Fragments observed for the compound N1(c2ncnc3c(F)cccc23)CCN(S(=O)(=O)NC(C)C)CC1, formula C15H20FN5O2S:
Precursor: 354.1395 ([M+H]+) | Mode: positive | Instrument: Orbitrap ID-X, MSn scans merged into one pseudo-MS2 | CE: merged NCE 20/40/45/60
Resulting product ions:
89.038 172
102.034 98
116.049 146
129.045 153
130.040 79
149.051 560
156.055 232
163.067 605
176.062 268
190.077 999
231.104 81
233.120 759
